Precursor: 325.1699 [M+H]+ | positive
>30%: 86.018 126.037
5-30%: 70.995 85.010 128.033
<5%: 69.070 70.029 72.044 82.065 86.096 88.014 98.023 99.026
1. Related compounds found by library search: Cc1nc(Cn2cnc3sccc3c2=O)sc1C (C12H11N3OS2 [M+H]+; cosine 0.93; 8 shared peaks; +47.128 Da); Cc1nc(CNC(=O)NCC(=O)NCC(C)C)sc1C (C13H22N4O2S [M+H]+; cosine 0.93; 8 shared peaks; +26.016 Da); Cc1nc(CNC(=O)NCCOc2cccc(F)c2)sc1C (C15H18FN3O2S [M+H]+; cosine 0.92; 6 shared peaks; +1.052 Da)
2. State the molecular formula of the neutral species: C15H24N4O2S
3. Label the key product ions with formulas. 126.037 C6H8NS+
4. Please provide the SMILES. Cc1nc(CNC(=O)NCCC(=O)NC2CCCC2)sc1C
5. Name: N-cyclopentyl-3-({[(4,5-dimethyl-1,3-thiazol-2-yl)methyl]carbamoyl}amino)propanamide
6. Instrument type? Bruker timsTOF Pro 2
7. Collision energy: 60 eV
8. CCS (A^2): 181.8
